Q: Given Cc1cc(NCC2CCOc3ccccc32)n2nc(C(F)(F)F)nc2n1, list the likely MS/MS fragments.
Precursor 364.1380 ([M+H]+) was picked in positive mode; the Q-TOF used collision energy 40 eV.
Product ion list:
147.0809 (100) 91.0550 (68) 119.0860 (26) 107.0498 (18) 132.0577 (12) 129.0702 (5) 119.0498 (3) 117.0705 (3)
